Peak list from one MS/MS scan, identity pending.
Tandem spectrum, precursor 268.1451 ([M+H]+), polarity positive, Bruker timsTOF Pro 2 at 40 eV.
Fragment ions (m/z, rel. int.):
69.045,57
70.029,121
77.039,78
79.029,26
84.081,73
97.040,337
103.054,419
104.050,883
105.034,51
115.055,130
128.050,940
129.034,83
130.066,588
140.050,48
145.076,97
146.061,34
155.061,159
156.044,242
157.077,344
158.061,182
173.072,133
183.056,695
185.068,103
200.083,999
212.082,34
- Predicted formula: C16H17N3O
- Propose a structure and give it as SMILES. CC(NC(=O)c1cncnc1-c1ccccc1)C1CC1
- Record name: N-(1-cyclopropylethyl)-4-phenylpyrimidine-5-carboxamide
